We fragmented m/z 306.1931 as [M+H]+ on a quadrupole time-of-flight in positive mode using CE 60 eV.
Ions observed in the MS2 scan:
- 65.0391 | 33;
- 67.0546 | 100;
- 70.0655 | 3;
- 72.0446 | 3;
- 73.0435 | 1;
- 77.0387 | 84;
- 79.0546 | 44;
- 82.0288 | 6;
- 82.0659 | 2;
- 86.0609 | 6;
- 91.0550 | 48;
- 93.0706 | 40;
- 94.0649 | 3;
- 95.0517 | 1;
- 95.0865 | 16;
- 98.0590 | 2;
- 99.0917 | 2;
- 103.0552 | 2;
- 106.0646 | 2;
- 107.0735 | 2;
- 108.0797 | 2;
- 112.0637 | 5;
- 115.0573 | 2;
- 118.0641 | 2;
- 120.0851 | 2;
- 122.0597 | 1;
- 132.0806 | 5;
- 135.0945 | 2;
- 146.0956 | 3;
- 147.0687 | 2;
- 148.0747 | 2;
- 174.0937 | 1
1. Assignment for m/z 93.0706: C7H9+
2. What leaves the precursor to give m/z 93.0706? C8H15N5O2
3. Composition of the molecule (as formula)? C15H23N5O2
4. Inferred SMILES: CN(C)C(=O)Cn1cc(C(=O)N(C)C(C2CC2)C2CC2)nn1
